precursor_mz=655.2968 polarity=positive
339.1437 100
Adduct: [2M+Na]+
Neutral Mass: 316.1535
Formula: C16H20N4O3
Fragments: 339.1437 C16H20N4NaO3+
Rdbe: 9
Instrument: Bruker timsTOF Pro 2
Collision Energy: 20/40/60 eV combined
Ccs: 250.1
